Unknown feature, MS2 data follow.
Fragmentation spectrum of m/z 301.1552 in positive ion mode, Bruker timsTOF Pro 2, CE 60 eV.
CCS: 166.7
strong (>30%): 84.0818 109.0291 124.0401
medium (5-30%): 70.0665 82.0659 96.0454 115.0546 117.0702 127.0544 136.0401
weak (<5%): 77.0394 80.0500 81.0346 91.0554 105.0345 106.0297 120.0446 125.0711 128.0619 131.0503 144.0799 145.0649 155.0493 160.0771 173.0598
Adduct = [M+H]+
Fragments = 127.0544 C10H7+, 124.0401 C6H6NO2+, 109.0291 C6H5O2+, 84.0818 C5H10N+, 70.0665 C4H8N+
Diagnostic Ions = 70.0665 = pyrrolinium (proline/pyrrolidine immonium)
Formula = C17H20N2O3
Rdbe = 9
Name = 3-(phenoxymethyl)-N-[(pyrrolidin-2-yl)methyl]furan-2-carboxamide
Smiles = O=C(NCC1CCCN1)c1occc1COc1ccccc1
